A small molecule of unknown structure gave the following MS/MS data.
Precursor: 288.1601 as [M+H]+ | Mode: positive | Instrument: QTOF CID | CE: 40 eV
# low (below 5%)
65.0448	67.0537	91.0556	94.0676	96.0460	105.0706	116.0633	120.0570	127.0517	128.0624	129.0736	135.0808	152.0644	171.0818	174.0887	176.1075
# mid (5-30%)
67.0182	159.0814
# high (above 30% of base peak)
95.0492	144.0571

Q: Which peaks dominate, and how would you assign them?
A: 159.0814 C11H11O+, 144.0571 C10H8O+, 135.0808 C9H11O+, 95.0492 C6H7O+, 67.0182 C4H3O+
Q: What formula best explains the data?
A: C17H21NO3
Q: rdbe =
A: 8
Q: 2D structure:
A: COc1cccc(C2CC(O)CN2C(=O)C=C2CCC2)c1
